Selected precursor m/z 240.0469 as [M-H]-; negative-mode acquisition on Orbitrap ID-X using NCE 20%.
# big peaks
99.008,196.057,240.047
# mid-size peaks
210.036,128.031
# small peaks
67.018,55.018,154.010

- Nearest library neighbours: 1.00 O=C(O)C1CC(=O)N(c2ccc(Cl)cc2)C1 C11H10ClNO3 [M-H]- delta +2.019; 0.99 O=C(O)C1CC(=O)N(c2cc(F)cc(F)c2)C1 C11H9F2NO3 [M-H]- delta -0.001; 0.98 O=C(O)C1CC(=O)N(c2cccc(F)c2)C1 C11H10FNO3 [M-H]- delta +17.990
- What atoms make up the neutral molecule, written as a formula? C11H9F2NO3
- Which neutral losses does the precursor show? CH2O (formaldehyde) to 210.036, CO2 (carbon dioxide) to 196.057
- Does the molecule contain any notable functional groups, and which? carboxylic acid, lactam, benzene ring, aryl fluoride
- Which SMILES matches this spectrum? O=C(O)C1CC(=O)N(c2ccc(F)c(F)c2)C1
